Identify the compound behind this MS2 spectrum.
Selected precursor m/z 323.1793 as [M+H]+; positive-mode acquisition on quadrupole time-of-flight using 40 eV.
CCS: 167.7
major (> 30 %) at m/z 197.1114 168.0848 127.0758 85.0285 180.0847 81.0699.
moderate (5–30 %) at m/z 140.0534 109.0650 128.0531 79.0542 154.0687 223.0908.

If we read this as [M+H]+, the neutral should be 323.1793 - 1.0073 = 322.1720 Da.
10 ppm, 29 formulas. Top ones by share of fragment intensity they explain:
C17H26N2O2S +1.6 ppm, 100%
C14H27FN2O3S -1.9 ppm, 90%
C14H24F2N2O4 +5.0 ppm, 94%
Taking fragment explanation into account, C17H26N2O2S ranks highest (+1.6 ppm; RDBE 6).
Annotated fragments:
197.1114 C10H17N2S+, loss of C7H10O2
180.0847 C10H14NS+, loss of C7H13NO2
168.0848 C9H14NS+, loss of C8H13NO2
127.0758 C7H11O2+, loss of C10H16N2S
85.0285 C4H5O2+, loss of C13H22N2S
Verdict: CCc1csc(C2CCCN(C(=O)CCC3CCCO3)C2)n1 (formula C17H26N2O2S).
